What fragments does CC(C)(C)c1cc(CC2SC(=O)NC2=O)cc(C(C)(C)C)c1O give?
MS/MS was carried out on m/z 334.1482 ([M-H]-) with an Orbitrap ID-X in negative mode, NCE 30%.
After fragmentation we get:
high: 334.1469 [C18H24NO3S-] 263.1464 [C16H23OS-]. mid: 231.1747 [C16H23O-] 115.9808 [C3H2NO2S-] 41.9981 [CNO-]. low: 291.1415 [C17H23O2S-].
